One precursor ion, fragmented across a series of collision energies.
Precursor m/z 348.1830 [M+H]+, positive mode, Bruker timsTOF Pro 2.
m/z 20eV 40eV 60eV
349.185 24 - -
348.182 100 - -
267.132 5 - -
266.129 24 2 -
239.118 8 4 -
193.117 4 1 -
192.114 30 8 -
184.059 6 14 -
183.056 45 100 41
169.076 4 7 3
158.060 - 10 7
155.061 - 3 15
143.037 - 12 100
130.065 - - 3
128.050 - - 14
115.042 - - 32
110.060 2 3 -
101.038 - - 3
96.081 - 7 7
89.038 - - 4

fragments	266.129 C16H16N3O+; 192.114 C10H14N3O+; 183.056 C11H7N2O+; 155.061 C10H7N2+; 128.050 C9H6N+; 115.042 C8H5N+
formula	C20H21N5O
smiles	Cc1cnn(C2CCCN(C(=O)c3cc4ccccc4n3CC#N)C2)c1
name	2-{2-[3-(4-methyl-1H-pyrazol-1-yl)piperidine-1-carbonyl]-1H-indol-1-yl}acetonitrile
